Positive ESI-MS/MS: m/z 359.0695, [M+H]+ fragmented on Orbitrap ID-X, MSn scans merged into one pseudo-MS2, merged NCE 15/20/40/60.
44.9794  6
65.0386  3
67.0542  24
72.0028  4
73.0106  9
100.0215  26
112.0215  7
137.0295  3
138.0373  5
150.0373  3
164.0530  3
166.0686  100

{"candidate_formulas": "C15H16F2N2O2S2 (+0.3 ppm), C15H11ClF4N4 (+3.9 ppm), C13H21F2O3PS2 (-4.3 ppm); 79 CHNOPSFCl formulas within 5 ppm", "formula": "C15H16F2N2O2S2", "fragments": "166.0686 C9H12NS+; 164.0530 C9H10NS+; 138.0373 C7H8NS+; 112.0215 C5H6NS+; 100.0215 C4H6NS+; 67.0542 C5H7+; 65.0386 C5H5+", "rdbe": "8", "groups": "sulfonamide, benzene ring, thiazole, aryl fluoride", "smiles": "Cc1csc(C2(NS(=O)(=O)c3c(F)cccc3F)CCCC2)n1"}
